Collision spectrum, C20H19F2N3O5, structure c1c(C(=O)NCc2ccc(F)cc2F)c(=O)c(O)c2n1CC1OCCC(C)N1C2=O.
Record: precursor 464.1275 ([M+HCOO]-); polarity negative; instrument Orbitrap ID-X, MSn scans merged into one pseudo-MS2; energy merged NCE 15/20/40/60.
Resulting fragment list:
"mass","RA"
"418.1199","100"
"177.0303","28"
"346.0630","9"
"176.0225","9"
"249.0871","5"
"110.0245","4"
"305.0371","3"
"277.0424","3"
"279.0579","3"
"345.0551","3"
"136.0038","3"
"149.0354","2"
